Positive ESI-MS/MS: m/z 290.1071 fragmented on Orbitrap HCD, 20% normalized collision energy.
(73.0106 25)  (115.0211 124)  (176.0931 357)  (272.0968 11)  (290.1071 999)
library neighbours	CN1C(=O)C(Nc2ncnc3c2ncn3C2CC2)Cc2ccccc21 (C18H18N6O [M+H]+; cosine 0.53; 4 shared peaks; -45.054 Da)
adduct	[M+H]+
neutral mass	289.0997
formula	C13H15N5OS
fragments	176.0931 C8H10N5+, 115.0211 C5H7OS+
smiles	Cc1nc(-c2ccnc(NC(=O)CC3CSC3)c2)n[nH]1
